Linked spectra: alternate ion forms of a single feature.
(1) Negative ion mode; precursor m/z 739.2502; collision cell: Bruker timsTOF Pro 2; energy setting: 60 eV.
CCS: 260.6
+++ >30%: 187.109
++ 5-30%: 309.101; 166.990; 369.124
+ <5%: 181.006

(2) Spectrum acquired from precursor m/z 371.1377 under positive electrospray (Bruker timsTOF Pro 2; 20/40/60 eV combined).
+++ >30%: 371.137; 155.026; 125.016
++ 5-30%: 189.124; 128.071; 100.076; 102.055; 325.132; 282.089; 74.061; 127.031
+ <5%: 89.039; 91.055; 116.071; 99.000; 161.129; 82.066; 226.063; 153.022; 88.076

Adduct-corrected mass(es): 370.1287 from 739.2502 as [2M-H]-, 370.1304 from 371.1377 as [M+H]+.
formula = C17H23ClN2O5
fragments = from the [2M-H]- precursor, 309.101 C15H18ClN2O3-; 187.109 C8H15N2O3-; 166.990 C8H4ClO2-
smiles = COc1ccc(Cl)cc1CC(=O)N1CCOC(CN(C)CC(=O)O)C1
name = 2-[({4-[2-(5-chloro-2-methoxyphenyl)acetyl]morpholin-2-yl}methyl)(methyl)amino]acetic acid
